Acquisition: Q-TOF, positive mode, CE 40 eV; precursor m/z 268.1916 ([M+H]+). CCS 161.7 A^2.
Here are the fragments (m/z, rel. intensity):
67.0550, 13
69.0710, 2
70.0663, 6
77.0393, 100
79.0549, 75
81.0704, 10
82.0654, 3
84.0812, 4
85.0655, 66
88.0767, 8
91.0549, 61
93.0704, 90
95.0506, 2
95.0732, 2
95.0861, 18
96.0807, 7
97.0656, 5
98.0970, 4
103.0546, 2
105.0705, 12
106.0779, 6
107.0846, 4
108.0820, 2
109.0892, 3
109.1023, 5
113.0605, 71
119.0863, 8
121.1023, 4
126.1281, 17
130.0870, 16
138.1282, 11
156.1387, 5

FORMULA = C15H25NO3
SMILES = O=C(NC(C1CC1)C(CO)C1CC1)C1CCCOC1
